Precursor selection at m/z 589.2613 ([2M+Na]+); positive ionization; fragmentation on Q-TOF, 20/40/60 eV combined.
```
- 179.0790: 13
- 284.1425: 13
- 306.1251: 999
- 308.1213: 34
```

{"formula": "C13H21N3O2S", "precursor_ion": "C26H42N6NaO4S2+", "smiles": "CC(C)C(=O)NCCNC(=O)NCCc1cccs1"}
